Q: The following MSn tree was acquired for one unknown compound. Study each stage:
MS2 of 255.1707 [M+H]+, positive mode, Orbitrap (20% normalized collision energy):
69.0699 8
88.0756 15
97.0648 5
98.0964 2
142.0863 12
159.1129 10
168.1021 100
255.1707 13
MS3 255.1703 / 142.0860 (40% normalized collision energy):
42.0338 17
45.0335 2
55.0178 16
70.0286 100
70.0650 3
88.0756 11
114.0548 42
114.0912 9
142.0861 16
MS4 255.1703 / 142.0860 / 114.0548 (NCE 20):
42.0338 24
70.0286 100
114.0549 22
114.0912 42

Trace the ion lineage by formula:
C13H23N2O3+, minus C6H11NO gives C7H12NO2+, minus C2H4 gives C5H8NO2+
FORMULA: C13H22N2O3
SMILES: C1CN(C(=O)CCNC(=O)C2CCCC2)CCO1
